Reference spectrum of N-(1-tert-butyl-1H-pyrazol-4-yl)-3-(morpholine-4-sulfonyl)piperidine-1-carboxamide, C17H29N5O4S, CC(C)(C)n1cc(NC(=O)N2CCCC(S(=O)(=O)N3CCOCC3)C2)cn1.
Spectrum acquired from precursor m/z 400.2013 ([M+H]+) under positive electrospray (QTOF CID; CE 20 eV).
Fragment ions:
344.1391	100
400.2020	80
257.0706	43
261.0906	14
193.1090	7
313.1331	4
197.1290	4
84.0815	3
Ion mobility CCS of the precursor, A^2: 198.1
